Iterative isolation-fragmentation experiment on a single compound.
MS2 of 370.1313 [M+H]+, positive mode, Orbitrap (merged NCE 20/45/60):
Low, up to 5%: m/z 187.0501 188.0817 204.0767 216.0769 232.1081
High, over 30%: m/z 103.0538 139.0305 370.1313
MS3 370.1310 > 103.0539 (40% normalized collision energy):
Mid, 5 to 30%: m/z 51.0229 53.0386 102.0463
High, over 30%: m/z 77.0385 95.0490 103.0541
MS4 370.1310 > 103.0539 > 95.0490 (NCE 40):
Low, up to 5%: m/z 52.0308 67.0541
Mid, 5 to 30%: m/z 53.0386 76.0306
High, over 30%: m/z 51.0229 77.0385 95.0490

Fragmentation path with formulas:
C20H21ClN3O2+ -(C12H14ClN3O2)-> C8H7+
Question: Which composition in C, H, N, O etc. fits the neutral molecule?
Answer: C20H20ClN3O2
Question: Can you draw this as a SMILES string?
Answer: CCOc1ccccc1-n1ccnc(NCCc2ccc(Cl)cc2)c1=O
